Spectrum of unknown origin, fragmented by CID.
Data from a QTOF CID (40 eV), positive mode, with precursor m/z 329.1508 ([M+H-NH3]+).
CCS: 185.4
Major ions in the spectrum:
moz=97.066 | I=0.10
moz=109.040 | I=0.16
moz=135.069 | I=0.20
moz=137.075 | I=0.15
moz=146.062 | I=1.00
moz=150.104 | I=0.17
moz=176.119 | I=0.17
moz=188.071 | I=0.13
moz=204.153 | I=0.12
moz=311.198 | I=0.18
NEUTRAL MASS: 345.1689
PRECURSOR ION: C18H21N2O4+
FORMULA: C18H23N3O4
RDBE: 9
NAME: 1-(1-acetyl-2,3-dihydro-1H-indole-5-carbonyl)-2-(methoxymethyl)pyrrolidine-2-carboxamide
SMILES: c1c(C(=O)N2CCCC2(COC)C(N)=O)ccc2c1CCN2C(C)=O
